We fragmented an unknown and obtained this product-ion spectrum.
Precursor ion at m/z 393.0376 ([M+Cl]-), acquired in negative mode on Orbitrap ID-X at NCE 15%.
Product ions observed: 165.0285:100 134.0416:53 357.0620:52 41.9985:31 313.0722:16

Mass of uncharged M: 358.0689
Give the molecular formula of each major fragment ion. 357.0620 C14H9F4N4O3-; 313.0722 C13H9F4N4O-; 41.9985 CNO-
Hallmark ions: 41.9985 = cyanate
Predicted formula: C14H10F4N4O3
Calculate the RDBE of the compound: 10
Substructures: benzene ring, trifluoromethyl, aryl fluoride
Please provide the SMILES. O=c1onc(Cc2ccc(F)cc2)n1Cc1nc(CC(F)(F)F)no1
